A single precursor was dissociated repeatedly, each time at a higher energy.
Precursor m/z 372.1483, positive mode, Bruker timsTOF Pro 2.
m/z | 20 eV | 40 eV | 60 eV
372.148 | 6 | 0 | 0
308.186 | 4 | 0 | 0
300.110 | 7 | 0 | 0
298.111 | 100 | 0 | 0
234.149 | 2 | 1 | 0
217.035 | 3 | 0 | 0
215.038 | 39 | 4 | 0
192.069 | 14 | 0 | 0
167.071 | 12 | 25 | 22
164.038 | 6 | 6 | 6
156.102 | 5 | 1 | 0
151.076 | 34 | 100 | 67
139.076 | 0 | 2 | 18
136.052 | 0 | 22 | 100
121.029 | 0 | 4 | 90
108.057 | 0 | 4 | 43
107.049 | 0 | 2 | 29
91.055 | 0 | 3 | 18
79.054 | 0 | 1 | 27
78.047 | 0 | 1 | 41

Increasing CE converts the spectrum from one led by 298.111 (C14H20NO4S+) to one led by 136.052 (C8H8O2+).
1. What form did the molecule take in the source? [M+H]+
2. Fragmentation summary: 298.111 C14H20NO4S+; 215.038 C9H11O4S+; 192.069 C7H14NO3S+; 151.076 C9H11O2+; 139.076 C8H11O2+; 136.052 C8H8O2+; 121.029 C7H5O2+; 108.057 C7H8O+
3. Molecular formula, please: C17H25NO6S
4. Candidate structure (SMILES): CCOC(=O)C1CCCCN1S(=O)(=O)c1cc(OC)c(OC)cc1C
